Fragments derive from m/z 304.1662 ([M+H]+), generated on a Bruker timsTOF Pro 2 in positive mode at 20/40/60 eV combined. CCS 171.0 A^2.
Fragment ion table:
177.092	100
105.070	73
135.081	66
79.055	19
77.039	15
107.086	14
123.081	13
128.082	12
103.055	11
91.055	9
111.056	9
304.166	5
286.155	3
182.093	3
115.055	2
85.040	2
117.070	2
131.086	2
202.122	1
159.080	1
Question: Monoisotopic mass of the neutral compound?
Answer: 303.1583
Question: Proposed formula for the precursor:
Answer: C16H22N3O3+
Question: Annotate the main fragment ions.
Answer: 177.092 C11H13O2+, 135.081 C9H11O+, 105.070 C8H9+, 79.055 C6H7+, 77.039 C6H5+
Question: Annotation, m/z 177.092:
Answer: C11H13O2+
Question: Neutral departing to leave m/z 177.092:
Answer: C5H9N3O
Question: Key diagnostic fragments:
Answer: 77.039 = phenyl
Question: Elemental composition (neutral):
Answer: C16H21N3O3
Question: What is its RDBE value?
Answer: 8
Question: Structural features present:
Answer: amide, benzene ring
Question: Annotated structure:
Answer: n1oc(C(C)NC(=O)CCOc2ccc(C)c(C)c2)nc1C
Question: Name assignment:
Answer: 3-(3,4-dimethylphenoxy)-N-[1-(3-methyl-1,2,4-oxadiazol-5-yl)ethyl]propanamide
